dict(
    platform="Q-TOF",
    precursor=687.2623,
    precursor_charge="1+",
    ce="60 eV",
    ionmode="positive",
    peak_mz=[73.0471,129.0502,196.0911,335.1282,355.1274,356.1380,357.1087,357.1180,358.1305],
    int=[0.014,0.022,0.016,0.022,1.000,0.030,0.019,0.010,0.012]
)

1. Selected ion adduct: [2M+Na]+
2. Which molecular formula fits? C15H22F2N2O2S
3. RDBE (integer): 5
4. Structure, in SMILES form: CC(C)N(C)S(=O)(=O)N1CCCC(c2cc(F)ccc2F)C1
